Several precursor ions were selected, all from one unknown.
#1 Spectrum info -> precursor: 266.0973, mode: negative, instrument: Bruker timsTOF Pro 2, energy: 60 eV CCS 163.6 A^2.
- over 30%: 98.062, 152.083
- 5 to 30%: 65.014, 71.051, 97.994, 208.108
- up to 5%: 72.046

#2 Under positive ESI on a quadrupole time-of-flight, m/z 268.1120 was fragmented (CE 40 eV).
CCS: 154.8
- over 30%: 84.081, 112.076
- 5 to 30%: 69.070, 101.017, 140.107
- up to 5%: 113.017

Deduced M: 267.1046 from 266.0973 as [M-H]-; 267.1047 from 268.1120 as [M+H]+.
- Which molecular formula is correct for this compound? C12H17N3O2S
- Fragment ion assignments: from the [M-H]- precursor, 98.062 C5H8NO-, 97.994 C3H2N2S-, 71.051 C4H7O-
- What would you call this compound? 1-propanoyl-N-(1,3-thiazol-2-yl)piperidine-3-carboxamide
- SMILES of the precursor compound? CCC(=O)N1CCCC(C(=O)Nc2nccs2)C1
